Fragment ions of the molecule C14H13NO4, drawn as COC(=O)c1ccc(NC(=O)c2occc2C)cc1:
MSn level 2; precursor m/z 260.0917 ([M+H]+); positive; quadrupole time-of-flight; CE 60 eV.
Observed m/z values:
    75.023:4% C6H3+
    77.039:6% C6H5+
    81.034:12% C5H5O+
    109.029:100% C6H5O2+
    119.013:4% C7H3O2+
    122.061:3% C7H8NO+
Collision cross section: 160.3
